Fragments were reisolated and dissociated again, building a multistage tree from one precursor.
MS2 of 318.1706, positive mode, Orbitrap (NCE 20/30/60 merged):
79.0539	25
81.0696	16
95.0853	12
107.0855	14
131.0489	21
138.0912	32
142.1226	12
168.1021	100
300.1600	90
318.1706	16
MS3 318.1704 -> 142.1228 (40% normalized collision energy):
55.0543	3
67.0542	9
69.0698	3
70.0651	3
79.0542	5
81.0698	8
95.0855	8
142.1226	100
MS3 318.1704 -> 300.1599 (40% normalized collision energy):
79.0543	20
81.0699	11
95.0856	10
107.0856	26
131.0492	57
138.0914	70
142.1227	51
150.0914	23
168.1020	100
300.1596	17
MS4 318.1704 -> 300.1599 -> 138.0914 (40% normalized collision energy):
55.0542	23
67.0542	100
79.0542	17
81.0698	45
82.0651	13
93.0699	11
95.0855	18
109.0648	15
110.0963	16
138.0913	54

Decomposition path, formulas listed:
C18H24NO4+ -(C10H8O3)-> C8H16NO+
C18H24NO4+ -(H2O)-> C18H22NO3+ -(C10H10O2)-> C8H12NO+
adduct: [M+H]+
formula: C18H23NO4
smiles: O=C(O)C(CC(=O)N1CCC2(CCOCC2)C1)c1ccccc1
